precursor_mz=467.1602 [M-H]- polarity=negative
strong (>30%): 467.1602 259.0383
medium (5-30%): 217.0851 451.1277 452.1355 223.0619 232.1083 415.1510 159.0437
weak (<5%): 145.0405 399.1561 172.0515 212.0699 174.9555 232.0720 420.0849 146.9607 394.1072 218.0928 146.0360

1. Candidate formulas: C22H25N6O4P (0.0 ppm), C23H25ClN6O3 (-0.4 ppm), C14H31Cl2FN6O6 (+1.8 ppm); 157 CHNOPSFCl formulas within 5 ppm
2. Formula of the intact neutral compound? C23H25ClN6O3
3. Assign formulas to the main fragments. 452.1355 C22H21ClN6O3-, 451.1277 C22H20ClN6O3-, 415.1510 C22H19N6O3-, 259.0383 C12H8ClN4O-, 223.0619 C12H7N4O-
4. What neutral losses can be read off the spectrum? CH3 (a methyl radical) to 452.1355
5. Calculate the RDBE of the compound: 14
6. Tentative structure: CNC(=O)c1ccccc1Nc1nc(Nc2ccc(N3CCOCC3)cc2OC)ncc1Cl
7. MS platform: Orbitrap ID-X, MSn scans merged into one pseudo-MS2
8. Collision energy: merged NCE 20/40/45/60
